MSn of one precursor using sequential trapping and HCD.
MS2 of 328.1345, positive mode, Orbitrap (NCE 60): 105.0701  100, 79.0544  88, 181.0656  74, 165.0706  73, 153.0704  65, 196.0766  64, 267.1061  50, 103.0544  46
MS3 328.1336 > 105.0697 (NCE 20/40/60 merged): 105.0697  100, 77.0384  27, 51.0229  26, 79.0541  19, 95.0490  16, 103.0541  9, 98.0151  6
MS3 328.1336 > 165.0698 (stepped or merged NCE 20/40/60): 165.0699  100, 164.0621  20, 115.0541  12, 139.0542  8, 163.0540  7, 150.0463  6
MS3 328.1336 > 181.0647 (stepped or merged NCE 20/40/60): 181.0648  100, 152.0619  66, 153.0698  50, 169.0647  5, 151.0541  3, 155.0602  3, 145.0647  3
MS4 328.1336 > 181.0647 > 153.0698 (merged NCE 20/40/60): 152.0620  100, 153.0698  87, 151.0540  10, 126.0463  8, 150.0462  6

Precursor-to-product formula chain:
C22H18NO2+ -(C14H9NO2)-> C8H9+
Q: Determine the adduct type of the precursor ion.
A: [M+H]+
Q: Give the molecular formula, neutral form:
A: C22H17NO2
Q: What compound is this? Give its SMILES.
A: Cc1ccc(-n2c(=O)c3ccccc3c3ccccc3c2=O)c(C)c1
